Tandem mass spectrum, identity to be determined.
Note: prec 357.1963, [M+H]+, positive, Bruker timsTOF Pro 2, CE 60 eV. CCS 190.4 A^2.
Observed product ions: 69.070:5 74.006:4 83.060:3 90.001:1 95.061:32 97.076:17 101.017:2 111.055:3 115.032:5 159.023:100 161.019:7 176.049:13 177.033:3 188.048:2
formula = C16H28N4O3S
groups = amide, sulfonamide, imidazole
smiles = Cc1nc(S(=O)(=O)NCCC(=O)NCCC2CCCCC2)cn1C
